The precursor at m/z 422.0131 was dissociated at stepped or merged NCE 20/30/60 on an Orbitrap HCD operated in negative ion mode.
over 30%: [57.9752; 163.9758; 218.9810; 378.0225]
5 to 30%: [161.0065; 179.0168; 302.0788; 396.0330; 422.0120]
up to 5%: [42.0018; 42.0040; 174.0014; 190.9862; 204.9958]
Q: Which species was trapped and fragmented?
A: [M-H]-
Q: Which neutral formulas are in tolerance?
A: C16H17Cl2FNO5P (-0.4 ppm), C19H12F3NO3S2 (-1.6 ppm), C12H18ClF3N3O2PS2 (-3.5 ppm); 139 CHNOPSFCl formulas within 5 ppm
Q: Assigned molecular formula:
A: C19H12F3NO3S2
Q: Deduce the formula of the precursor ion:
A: C19H11F3NO3S2-
Q: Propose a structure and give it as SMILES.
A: O=C(O)c1ccc(C=C2SC(=S)N(Cc3cccc(C(F)(F)F)c3)C2=O)cc1
Q: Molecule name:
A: CY-09
